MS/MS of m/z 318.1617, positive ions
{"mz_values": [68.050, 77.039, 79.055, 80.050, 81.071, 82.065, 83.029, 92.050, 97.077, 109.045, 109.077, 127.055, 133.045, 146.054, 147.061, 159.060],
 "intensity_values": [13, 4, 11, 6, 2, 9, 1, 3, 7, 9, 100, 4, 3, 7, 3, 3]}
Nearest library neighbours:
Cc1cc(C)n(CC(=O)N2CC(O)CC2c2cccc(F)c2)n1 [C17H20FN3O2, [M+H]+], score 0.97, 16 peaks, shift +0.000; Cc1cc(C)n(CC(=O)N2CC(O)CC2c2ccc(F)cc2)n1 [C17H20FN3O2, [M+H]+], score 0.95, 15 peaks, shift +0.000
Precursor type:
[M+H-H2O]+
What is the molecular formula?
C20H21N3O2
Propose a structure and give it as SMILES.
N(CC(=O)N1CCN(C2CC2)c2ccccc21)C(=O)c1ccccc1
MS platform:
Bruker timsTOF Pro 2
Collision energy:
60 eV
Collision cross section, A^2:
171.9
